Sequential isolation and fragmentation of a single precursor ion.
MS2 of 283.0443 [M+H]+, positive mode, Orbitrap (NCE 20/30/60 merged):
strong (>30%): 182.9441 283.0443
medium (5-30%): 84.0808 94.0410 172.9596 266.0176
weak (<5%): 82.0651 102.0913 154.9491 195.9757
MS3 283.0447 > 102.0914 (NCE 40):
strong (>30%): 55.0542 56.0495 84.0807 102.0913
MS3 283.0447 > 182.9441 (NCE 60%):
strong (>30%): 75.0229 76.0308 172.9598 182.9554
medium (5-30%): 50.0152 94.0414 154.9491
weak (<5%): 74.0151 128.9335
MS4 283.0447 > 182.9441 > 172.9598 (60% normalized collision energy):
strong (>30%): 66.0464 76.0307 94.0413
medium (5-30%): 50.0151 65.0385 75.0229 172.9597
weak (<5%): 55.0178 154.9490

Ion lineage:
C12H16BrN2O+ -(C5H12N2)-> C7H4BrO+
FORMULA: C12H15BrN2O
SMILES: NCC1CCN(C(=O)c2ccc(Br)cc2)C1
